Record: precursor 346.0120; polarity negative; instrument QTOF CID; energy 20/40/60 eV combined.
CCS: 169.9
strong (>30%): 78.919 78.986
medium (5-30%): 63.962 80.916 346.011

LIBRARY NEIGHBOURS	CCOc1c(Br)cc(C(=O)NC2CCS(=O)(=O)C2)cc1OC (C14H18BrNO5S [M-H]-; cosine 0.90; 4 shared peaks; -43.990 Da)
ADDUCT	[M-H]-
FORMULA	C13H18BrNO3S
FRAGMENTS	78.986 CH3O2S-, 78.919 Br-, 63.962 O2S-
SMILES	C(C(C)C(=O)NC(C)c1ccccc1Br)S(C)(=O)=O
